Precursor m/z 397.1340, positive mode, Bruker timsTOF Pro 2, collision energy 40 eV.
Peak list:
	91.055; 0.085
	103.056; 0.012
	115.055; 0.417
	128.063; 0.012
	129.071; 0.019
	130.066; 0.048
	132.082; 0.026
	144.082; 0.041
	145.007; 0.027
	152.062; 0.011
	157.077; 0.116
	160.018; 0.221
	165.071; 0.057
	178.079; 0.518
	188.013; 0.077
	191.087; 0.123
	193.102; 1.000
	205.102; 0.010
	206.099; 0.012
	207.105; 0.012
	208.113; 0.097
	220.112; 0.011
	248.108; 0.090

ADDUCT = [M+H]+
PRECURSOR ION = C20H21N4O3S+
DIAGNOSTIC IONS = 91.055 = benzyl/tropylium
FORMULA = C20H20N4O3S
GROUPS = amide; sulfonamide; benzene ring; pyrazole
SMILES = c1(C2c3ccccc3CCN2C(=O)Cn2cc(S(N)(=O)=O)cn2)ccccc1
